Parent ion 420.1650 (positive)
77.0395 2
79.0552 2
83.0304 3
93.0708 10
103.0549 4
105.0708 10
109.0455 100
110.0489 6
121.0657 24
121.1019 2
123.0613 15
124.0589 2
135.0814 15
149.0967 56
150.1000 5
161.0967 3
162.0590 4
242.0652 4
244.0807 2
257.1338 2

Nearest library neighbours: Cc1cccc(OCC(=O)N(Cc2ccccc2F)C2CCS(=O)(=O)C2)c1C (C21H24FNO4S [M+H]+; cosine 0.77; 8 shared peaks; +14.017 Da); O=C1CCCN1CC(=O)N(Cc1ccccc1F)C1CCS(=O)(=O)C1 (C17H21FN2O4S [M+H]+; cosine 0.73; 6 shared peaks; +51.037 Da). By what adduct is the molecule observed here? [M+H]+. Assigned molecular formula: C22H26FNO4S. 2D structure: CCc1ccc(OC(C)C(=O)N(Cc2ccccc2F)C2CCS(=O)(=O)C2)cc1. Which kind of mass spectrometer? Bruker timsTOF Pro 2. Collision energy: 40 eV. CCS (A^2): 198.4.
